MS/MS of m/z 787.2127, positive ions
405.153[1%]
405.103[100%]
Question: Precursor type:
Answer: [2M+Na]+
Question: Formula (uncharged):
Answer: C16H22N4O3S2
Question: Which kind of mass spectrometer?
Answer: Bruker timsTOF Pro 2
Question: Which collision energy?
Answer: 20/40/60 eV combined
Question: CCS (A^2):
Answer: 270.7
